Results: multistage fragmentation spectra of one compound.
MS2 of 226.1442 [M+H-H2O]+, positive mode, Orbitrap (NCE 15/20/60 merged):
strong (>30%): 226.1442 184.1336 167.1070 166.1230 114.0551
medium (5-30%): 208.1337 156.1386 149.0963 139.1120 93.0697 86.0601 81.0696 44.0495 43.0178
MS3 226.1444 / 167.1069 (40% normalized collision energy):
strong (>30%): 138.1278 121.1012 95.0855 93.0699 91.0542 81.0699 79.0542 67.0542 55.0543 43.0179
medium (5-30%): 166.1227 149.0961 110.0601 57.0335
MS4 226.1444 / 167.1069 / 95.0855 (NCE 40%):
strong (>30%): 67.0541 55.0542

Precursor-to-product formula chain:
C12H20NO3+, minus C2H5NO gives C10H15O2+, minus C3H4O2 gives C7H11+
1. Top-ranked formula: C12H21NO4
2. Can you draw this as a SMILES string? CC(=O)NC(C)C(=O)CCCCC(C)C(=O)O
